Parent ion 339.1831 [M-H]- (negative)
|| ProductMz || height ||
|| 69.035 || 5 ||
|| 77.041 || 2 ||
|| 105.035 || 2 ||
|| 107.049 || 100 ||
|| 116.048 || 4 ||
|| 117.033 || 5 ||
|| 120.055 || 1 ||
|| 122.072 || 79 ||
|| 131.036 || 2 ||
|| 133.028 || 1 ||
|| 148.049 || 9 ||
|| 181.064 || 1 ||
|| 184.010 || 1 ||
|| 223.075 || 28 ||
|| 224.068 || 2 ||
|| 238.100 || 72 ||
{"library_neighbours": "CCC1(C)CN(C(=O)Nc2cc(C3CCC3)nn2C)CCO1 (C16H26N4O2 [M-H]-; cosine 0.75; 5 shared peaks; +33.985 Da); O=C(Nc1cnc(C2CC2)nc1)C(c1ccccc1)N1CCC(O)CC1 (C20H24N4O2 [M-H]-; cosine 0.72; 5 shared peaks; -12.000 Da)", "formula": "C19H24N4O2", "fragments": "238.100 C14H12N3O-, 122.072 C6H8N3-, 117.033 C8H5O-, 69.035 C4H5O-", "smiles": "CCc1ncc(NC(=O)C(c2ccccc2)N2CCC(O)CC2)cn1", "instrument": "Bruker timsTOF Pro 2", "collision_energy": "60 eV", "ccs": "191.3"}
